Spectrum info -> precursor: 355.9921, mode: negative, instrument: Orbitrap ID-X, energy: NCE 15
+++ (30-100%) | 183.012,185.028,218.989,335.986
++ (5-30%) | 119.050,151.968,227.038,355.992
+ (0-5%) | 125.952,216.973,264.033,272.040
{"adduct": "[M-H]-", "formula": "C12H14Cl2FNO4S", "fragments": "335.986 C12H12Cl2NO4S-; 272.040 C11H11FNO4S-; 264.033 C12H10NO4S-; 227.038 C10H11O4S-; 185.028 C8H9O3S-; 183.012 C8H7O3S-; 151.968 C4H4Cl2NO-", "class": "Benzenoids > Benzene and substituted derivatives > Benzenesulfonyl compounds", "groups": "amide; sulfone; alcohol; benzene ring", "smiles": "S(C)(=O)(=O)c1ccc(C(O)C(CF)NC(=O)C(Cl)Cl)cc1", "name": "Florfenicol"}
